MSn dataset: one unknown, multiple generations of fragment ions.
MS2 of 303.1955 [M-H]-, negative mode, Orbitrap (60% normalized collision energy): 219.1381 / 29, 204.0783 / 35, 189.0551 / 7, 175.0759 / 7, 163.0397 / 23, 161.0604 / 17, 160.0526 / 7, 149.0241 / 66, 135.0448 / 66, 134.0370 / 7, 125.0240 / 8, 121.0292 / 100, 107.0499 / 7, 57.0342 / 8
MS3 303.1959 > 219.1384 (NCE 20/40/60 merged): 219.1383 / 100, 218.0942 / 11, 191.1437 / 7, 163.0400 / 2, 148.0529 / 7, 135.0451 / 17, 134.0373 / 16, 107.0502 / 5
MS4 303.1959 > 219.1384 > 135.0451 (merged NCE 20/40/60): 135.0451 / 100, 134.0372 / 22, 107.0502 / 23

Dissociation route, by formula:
C19H27O3- -(C5H8O)-> C14H19O2- -(C6H12)-> C8H7O2-
Question: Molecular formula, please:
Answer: C19H28O3
Question: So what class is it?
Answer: Quinone and hydroquinone lipids
Question: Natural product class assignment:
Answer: Polyketides; Aromatic polyketides
Question: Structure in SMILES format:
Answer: CCCCCCCc1c(O)cc(CC=C(C)C)c(O)c1C=O
Question: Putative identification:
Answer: Flavoglaucin
